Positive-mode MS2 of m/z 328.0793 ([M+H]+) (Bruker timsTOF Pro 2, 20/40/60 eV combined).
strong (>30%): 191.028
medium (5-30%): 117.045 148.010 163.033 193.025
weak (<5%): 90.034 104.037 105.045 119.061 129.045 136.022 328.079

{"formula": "C13H17N3O3S2", "smiles": "S(C)c1nc(C(=O)NCCS(=O)(=O)CC)c2ccccn12", "name": "N-[2-(ethanesulfonyl)ethyl]-3-(methylsulfanyl)imidazo[1,5-a]pyridine-1-carboxamide"}
